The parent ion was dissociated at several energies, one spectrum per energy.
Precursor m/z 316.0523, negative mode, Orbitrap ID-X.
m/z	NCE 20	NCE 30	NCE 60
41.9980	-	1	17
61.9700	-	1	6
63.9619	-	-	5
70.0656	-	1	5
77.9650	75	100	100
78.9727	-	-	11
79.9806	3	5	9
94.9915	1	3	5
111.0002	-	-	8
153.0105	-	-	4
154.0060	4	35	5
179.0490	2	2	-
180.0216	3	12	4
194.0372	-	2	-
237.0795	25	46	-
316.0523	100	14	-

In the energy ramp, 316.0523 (C12H15ClN3O3S-) starts as the base peak and 77.9650 (NO2S-) ends as it.
- Anyone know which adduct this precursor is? [M-H]-
- Fragmentation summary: 237.0795 C12H14ClN2O-; 180.0216 C9H7ClNO-; 154.0060 C7H5ClNO-; 78.9727 HNO2S-; 77.9650 NO2S-; 41.9980 CNO-
- Elemental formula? C12H16ClN3O3S
- Report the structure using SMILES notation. NS(=O)(=O)N1CCCN(C(=O)c2ccc(Cl)cc2)CC1
